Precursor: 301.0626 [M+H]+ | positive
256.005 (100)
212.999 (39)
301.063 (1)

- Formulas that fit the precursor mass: C17H13ClO3 (0.0 ppm), C7H11ClF2N6O3 (+1.3 ppm), C12H14Cl2N4O (+2.9 ppm), C18H8N2O3 (+6.1 ppm), C8H14F2N4O2S2 (+9.0 ppm); 66 CHNOPSFCl formulas within 10 ppm
- What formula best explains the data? C12H14Cl2N4O
- Determine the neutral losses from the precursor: C2H7N (dimethylamine or ethylamine) to 256.005
- Give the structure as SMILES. CC(NC(=O)N(C)C)c1nc2cc(Cl)c(Cl)cc2[nH]1
- Which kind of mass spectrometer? Bruker timsTOF Pro 2
- Collision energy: 20 eV
- Collision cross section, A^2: 168.8
